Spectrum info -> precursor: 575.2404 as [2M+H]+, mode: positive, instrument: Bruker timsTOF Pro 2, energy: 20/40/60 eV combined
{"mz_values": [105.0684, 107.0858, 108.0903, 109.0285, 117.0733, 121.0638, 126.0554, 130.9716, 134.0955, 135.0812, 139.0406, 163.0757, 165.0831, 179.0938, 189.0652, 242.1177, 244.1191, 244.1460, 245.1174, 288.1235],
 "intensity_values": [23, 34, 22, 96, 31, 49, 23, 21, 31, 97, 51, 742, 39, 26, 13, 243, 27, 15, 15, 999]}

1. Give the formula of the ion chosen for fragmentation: C32H35N2O8+
2. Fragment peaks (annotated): 288.1235 C16H18NO4+, 242.1177 C15H16NO2+, 163.0757 C10H11O2+, 135.0812 C9H11O+, 134.0955 C9H12N+, 121.0638 C8H9O+, 109.0285 C6H5O2+, 107.0858 C8H11+
3. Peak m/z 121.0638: C8H9O+
4. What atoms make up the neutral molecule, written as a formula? C16H17NO4
5. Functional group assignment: carboxylic acid, amide, benzene ring, furan
6. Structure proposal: Cc1ccc(C(=O)NC(C(=O)O)c2ccc(C)c(C)c2)o1
7. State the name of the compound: 2-(3,4-dimethylphenyl)-2-[(5-methylfuran-2-yl)formamido]acetic acid
